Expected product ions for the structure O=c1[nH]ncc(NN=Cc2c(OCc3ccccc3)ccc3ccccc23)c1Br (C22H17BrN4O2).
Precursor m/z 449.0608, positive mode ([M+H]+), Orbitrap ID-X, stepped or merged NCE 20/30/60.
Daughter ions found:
mass_to_charge: 91.054, ab: 63.9
mass_to_charge: 105.929, ab: 15.9
mass_to_charge: 110.035, ab: 28.2
mass_to_charge: 118.937, ab: 7.0
mass_to_charge: 119.921, ab: 16.7
mass_to_charge: 132.940, ab: 3.8
mass_to_charge: 160.935, ab: 6.1
mass_to_charge: 161.943, ab: 24.5
mass_to_charge: 169.052, ab: 8.3
mass_to_charge: 169.065, ab: 9.2
mass_to_charge: 170.060, ab: 7.3
mass_to_charge: 188.953, ab: 100.0
mass_to_charge: 189.961, ab: 44.9
mass_to_charge: 214.956, ab: 96.3
mass_to_charge: 217.064, ab: 3.9
mass_to_charge: 279.088, ab: 5.4
mass_to_charge: 323.977, ab: 11.8
mass_to_charge: 341.003, ab: 42.3
mass_to_charge: 358.006, ab: 43.7
mass_to_charge: 449.061, ab: 36.9
